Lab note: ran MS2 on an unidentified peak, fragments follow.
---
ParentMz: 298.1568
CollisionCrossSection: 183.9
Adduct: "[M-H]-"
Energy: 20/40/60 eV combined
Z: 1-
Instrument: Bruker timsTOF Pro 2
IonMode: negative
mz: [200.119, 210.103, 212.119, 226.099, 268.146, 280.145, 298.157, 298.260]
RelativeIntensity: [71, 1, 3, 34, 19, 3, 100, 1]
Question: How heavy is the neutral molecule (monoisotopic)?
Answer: 299.1634
Question: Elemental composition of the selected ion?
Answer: C17H20N3O2-
Question: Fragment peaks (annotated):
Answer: 268.146 C16H18N3O-, 226.099 C13H12N3O-, 212.119 C13H14N3-, 200.119 C12H14N3-
Question: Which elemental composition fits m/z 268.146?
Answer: C16H18N3O-
Question: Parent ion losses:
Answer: CH2O (formaldehyde) to 268.146
Question: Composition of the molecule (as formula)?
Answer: C17H21N3O2
Question: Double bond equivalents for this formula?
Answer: 9
Question: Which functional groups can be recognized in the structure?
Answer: amide, benzene ring, pyrazole
Question: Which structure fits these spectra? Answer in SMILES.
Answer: Cc1cc(C)c(-c2cc(NC(=O)C3CCOC3)n[nH]2)cc1C
